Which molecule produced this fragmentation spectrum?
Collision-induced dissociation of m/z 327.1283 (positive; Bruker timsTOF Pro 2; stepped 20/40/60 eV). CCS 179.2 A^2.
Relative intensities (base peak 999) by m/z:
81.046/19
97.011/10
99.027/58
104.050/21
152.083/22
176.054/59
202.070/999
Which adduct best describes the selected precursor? [M+H]+. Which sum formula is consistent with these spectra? C17H18N4OS. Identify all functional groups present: amide, benzene ring, pyrazole, thiazole. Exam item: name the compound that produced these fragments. N-[1-(4-methyl-2-phenyl-1,3-thiazol-5-yl)ethyl]-2-(1H-pyrazol-1-yl)acetamide. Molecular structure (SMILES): Cc1nc(-c2ccccc2)sc1C(C)NC(=O)Cn1cccn1.
